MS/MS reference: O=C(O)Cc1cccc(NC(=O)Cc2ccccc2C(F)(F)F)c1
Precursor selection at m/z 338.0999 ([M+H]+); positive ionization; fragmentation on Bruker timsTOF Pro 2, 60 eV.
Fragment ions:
[224.0875,573]
[204.0810,738]
[159.0418,1000]
[109.0450,829]
[106.0650,463]
[89.0384,621]
[79.0539,486]
[77.0384,767]
Ion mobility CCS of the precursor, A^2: 170.6
